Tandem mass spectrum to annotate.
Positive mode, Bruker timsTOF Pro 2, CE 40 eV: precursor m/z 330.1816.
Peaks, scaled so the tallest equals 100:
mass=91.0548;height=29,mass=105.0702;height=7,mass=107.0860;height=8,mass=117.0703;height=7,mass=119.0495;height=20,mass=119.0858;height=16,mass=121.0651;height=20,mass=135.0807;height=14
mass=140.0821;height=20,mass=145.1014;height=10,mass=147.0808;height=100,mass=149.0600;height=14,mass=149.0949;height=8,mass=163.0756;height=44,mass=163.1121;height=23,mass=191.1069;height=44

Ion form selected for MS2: [M+H]+
Calculate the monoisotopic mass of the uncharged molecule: 329.1739
What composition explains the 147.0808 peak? C10H11O+
How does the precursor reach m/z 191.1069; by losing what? C6H9N3O
What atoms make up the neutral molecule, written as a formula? C18H23N3O3
Number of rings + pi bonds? 9
Functional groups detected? methoxy, aniline nitrogen, benzene ring, pyrimidine
Elucidated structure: C(Nc1cc(COC)ncn1)c1cc2c(cc1OCC)CC(C)O2
